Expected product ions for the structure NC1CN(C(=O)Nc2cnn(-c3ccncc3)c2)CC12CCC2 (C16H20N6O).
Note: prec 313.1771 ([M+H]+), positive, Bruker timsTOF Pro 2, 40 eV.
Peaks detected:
131.0613; 79
132.0566; 72
159.0673; 56
187.0622; 1000
